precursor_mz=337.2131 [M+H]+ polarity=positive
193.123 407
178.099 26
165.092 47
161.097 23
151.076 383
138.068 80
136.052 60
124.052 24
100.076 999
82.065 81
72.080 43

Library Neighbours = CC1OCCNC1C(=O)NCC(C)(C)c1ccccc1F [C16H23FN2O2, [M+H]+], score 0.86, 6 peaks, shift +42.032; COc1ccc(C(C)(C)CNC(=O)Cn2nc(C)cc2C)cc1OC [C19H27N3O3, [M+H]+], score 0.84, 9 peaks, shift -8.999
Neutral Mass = 336.2049
Formula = C18H28N2O4
Smiles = COc1ccc(C(C)(C)CNC(=O)C2NCCOC2C)cc1OC
Instrument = Bruker timsTOF Pro 2
Collision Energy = 40 eV
Ccs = 176.4
